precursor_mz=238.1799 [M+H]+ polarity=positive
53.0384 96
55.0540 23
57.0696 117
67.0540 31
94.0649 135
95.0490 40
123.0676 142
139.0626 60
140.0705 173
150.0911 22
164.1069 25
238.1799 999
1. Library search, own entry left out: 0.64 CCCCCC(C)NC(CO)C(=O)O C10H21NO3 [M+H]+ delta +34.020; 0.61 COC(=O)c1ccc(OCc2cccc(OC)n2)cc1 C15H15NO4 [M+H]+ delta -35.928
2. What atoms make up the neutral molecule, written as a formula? C14H23NO2
3. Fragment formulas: 140.0705 C7H10NO2+; 123.0676 C7H9NO+; 94.0649 C6H8N+
4. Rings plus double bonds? 4
5. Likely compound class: Hydropyridines
6. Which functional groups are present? pyridine
7. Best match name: Piroctone
8. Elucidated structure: Cc1cc(CC(C)CC(C)(C)C)n(O)c(=O)c1
9. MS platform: Orbitrap ID-X
10. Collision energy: stepped or merged NCE 20/45/60
